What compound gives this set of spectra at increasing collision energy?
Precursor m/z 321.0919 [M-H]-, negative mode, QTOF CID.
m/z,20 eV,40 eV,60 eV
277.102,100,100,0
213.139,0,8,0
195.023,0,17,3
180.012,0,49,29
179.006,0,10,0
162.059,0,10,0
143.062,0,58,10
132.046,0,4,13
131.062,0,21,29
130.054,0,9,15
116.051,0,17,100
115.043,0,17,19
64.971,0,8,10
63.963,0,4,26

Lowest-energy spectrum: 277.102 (C14H17N2O2S-) on top. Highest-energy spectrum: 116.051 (C8H6N-) on top.
Fragment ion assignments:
277.102 C14H17N2O2S-; 195.023 C8H7N2O2S-; 180.012 C8H6NO2S-; 179.006 C8H5NO2S-; 116.051 C8H6N-; 115.043 C8H5N-; 63.963 O2S-
MolecularFormula:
C15H18N2O4S
Compound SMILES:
N#CCc1cccc(S(=O)(=O)N2CCCCC2CC(=O)O)c1
